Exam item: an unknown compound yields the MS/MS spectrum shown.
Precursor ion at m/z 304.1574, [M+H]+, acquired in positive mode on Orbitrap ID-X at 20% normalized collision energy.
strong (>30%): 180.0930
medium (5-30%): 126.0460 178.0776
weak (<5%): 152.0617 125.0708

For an [M+H]+ ion, the uncharged species has mass 304.1574 - 1.0073 = 303.1501 Da.
The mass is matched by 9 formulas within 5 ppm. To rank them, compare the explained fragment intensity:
C15H18FN5O +1.9 ppm, 100%
C12H19F2N5O2 -1.8 ppm, 93%
C13H23FN3O2P -3.5 ppm, 93%
Given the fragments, C15H18FN5O is the most plausible formula (+1.9 ppm; RDBE 9).
Peak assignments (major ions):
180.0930 C9H11FN3+, loss of C6H8N2O
178.0776 C9H9FN3+, loss of C6H10N2O
152.0617 C7H7FN3+, loss of C8H12N2O
126.0460 C5H5FN3+, loss of C10H14N2O
Spectrum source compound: CCc1cnc(OC2CCN(c3ncc(F)cn3)CC2)nc1, C15H18FN5O.
Be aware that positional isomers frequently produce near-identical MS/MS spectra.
